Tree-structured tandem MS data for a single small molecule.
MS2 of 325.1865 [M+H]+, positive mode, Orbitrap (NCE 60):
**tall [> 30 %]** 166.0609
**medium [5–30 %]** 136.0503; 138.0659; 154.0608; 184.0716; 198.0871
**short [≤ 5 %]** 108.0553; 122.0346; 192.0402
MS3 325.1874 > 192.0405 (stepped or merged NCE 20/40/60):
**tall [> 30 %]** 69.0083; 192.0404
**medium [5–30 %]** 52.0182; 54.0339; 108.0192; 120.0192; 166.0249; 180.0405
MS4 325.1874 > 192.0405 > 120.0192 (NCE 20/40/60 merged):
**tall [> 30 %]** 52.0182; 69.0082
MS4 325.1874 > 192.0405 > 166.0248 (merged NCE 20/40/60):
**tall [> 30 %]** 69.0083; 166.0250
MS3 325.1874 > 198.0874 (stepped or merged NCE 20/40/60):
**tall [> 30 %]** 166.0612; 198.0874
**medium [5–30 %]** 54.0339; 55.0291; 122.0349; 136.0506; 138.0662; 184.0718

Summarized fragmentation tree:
C15H25N4O4+ -(C7H19NO)-> C8H6N3O3+ -(C3H4O2)-> C5H2N3O+
C15H25N4O4+ -(C7H19NO)-> C8H6N3O3+ -(C2H2)-> C6H4N3O3+
C15H25N4O4+ -(C7H13NO)-> C8H12N3O3+
Q: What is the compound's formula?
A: C15H24N4O4
Q: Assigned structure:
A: COC(=O)c1c(NC(=O)NCCCC(C)C)nc2n1CCOC2
